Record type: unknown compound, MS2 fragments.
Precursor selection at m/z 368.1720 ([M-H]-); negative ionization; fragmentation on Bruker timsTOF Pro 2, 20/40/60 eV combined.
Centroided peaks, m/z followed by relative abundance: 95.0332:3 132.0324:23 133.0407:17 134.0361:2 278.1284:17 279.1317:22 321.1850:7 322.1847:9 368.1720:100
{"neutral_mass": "369.1801", "precursor_ion": "C19H22N5O3-", "fragments": "133.0407 C7H5N2O-", "formula": "C19H23N5O3", "rdbe": "11", "smiles": "COCCN1C(=O)CC(CNc2nc3ccccc3o2)C1c1cnn(C)c1"}
